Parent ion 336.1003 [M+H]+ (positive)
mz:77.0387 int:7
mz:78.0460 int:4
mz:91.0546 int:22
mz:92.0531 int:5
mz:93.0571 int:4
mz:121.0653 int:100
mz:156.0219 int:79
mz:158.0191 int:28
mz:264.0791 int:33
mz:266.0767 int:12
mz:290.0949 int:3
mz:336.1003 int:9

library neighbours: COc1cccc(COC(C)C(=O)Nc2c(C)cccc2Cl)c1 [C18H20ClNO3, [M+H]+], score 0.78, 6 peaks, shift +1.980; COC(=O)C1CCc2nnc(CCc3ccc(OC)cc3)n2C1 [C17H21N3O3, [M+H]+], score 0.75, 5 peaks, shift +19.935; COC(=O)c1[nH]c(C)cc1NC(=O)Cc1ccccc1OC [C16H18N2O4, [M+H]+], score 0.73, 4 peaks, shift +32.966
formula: C17H18ClNO4
smiles: COc1cccc(COC(C)C(=O)Nc2ccc(O)c(Cl)c2)c1
instrument: Bruker timsTOF Pro 2
collision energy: 20/40/60 eV combined
ccs: 172.9
